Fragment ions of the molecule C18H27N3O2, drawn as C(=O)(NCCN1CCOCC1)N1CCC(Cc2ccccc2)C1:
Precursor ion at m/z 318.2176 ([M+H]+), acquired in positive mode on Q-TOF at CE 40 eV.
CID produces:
strong (>30%): 157.0975 [C7H13N2O2+] 231.1498 [C14H19N2O+]
medium (5-30%): 91.0548 [C7H7+] 114.0918 [C6H12NO+] 117.0704 [C9H9+] 145.1015 [C11H13+] 162.1282 [C11H16N+]
weak (<5%): 99.0557 [C4H7N2O+] 113.0716 [C5H9N2O+] 143.0861 [C11H11+]
Collision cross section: 182.5
